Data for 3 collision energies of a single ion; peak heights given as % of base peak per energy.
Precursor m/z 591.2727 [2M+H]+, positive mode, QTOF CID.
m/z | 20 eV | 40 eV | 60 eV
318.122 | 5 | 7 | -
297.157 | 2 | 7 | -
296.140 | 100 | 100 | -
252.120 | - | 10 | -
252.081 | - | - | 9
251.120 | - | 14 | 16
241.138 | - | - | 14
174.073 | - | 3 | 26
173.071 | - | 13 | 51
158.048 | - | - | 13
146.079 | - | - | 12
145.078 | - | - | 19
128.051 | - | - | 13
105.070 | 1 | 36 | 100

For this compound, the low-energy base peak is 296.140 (C17H18N3O2+) and the high-energy base peak is 105.070 (C8H9+).
Formula	C17H17N3O2
Smiles	c1(Cc2noc(-c3noc4c3CCCC4)n2)ccc(C)cc1
Name	3-{3-[(4-methylphenyl)methyl]-1,2,4-oxadiazol-5-yl}-4,5,6,7-tetrahydro-1,2-benzoxazole
